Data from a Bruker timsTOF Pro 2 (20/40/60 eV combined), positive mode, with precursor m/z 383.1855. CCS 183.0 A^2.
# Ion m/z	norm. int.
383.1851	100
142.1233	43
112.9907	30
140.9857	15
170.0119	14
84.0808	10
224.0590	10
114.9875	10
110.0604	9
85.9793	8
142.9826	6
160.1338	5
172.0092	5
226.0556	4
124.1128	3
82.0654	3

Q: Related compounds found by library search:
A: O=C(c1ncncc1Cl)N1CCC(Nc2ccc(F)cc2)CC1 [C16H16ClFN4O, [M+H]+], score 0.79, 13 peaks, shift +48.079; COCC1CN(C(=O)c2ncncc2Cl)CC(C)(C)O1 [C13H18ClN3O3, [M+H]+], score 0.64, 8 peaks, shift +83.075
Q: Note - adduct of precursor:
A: [M+H]+
Q: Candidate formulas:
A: C11H27ClN10OS (+1.0 ppm), C9H20F6N10 (+1.5 ppm), C18H27ClN4O3 (+2.8 ppm), C15H29Cl2FN6 (-8.5 ppm); 83 CHNOPSFCl formulas within 10 ppm
Q: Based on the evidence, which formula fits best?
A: C18H27ClN4O3
Q: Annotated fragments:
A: 224.0590 C10H11ClN3O+; 170.0119 C6H5ClN3O+; 160.1338 C8H18NO2+; 142.1233 C8H16NO+; 140.9857 C5H2ClN2O+; 112.9907 C4H2ClN2+; 110.0604 C6H8NO+; 84.0808 C5H10N+
Q: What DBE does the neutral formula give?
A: 7
Q: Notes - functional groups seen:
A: amide, tertiary amine, piperidine, morpholine, pyrimidine, aryl chloride
Q: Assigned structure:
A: C1(OCCN2CC(C)OC(C)C2)CCN(C(=O)c2ncncc2Cl)CC1
